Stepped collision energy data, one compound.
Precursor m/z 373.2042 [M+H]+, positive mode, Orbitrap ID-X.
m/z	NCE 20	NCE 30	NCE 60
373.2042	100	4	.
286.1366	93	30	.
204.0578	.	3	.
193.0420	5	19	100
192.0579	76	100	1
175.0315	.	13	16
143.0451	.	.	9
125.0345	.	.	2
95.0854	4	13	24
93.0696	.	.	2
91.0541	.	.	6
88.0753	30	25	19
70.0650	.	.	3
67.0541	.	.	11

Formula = C17H26F2N4O3
Smiles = Cn1nc(C(=O)NCC2(N3CCOCC3)CCCCC2)cc1OC(F)F
Name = 5-(difluoromethoxy)-1-methyl-N-{[1-(morpholin-4-yl)cyclohexyl]methyl}-1H-pyrazole-3-carboxamide
